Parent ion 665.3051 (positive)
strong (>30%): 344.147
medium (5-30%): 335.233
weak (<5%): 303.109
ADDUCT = [2M+Na]+
NEUTRAL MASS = 321.1576
FORMULA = C17H23NO5
PRECURSOR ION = C34H46N2NaO10+
FRAGMENTS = 344.147 C17H23NNaO5+
SMILES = C=CCOc1ccc(C(=O)N2CCCC(O)(CO)C2)cc1OC
INSTRUMENT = Bruker timsTOF Pro 2
COLLISION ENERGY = stepped 20/40/60 eV
CCS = 261.2
